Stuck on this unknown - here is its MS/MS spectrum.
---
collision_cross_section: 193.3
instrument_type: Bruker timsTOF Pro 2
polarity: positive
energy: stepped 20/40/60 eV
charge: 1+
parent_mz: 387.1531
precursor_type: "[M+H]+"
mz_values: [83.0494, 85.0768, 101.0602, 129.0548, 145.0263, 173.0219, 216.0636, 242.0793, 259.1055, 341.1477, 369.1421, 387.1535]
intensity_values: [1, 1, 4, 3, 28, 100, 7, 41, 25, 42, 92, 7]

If [M+H]+ is correct, the neutral compound is 387.1531 - 1.0073 = 386.1458 Da.
Elemental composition C18H21F3N2O4 (+1.2 ppm, RDBE 8), picked from 120 formulas within 10 ppm.
Reading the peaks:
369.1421 C18H20F3N2O3+, loss of water (H2O)
341.1477 C17H20F3N2O2+, loss of formic acid (or H2O + CO) (CH2O2)
242.0793 C12H11F3NO+, loss of C6H11NO3
173.0219 C8H4F3O+, loss of C10H18N2O3
145.0263 C7H4F3+, loss of C11H18N2O4
Fragment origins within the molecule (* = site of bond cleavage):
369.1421 *C(=O)CC(C)CC(=O)N1CCN(C(=O)c2ccc(C(F)(F)F)cc2)CC1
341.1477 *CC(C)CC(=O)N1CCN(C(=O)c2ccc(C(F)(F)F)cc2)CC1
242.0793 *CCN(CC*)C(=O)c1ccc(C(F)(F)F)cc1
173.0219 *C(=O)c1ccc(C(F)(F)F)cc1
Output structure CC(CC(=O)O)CC(=O)N1CCN(C(=O)c2ccc(C(F)(F)F)cc2)CC1, formula C18H21F3N2O4.
